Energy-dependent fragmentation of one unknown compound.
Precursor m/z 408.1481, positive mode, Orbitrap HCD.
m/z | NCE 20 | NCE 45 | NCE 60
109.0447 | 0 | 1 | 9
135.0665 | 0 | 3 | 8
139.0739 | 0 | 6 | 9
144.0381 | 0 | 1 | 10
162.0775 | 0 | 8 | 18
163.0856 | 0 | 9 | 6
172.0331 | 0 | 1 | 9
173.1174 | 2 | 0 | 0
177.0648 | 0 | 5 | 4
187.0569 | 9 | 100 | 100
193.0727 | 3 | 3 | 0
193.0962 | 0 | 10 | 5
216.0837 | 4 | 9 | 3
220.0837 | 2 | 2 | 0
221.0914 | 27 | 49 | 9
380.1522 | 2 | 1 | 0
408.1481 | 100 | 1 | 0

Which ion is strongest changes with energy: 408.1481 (C18H20F2N5O4+) at the low end, 187.0569 (C9H9F2O2+) at the high end.
adduct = [M+H]+
fragments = 187.0569 C9H9F2O2+, 162.0775 C7H8N5+, 144.0381 C7H6F2O+
formula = C18H19F2N5O4
smiles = COc1cc(OC)c(F)c(COc2cnc(Nc3cnn(CCO)c3)nc2)c1F
